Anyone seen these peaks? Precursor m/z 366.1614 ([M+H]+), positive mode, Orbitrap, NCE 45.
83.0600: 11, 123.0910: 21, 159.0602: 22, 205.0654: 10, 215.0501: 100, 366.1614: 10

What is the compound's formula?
C21H20FN3O2
Tentative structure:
Cc1nccn1CC1CN(C(=O)c2cccc(Oc3ccc(F)cc3)c2)C1
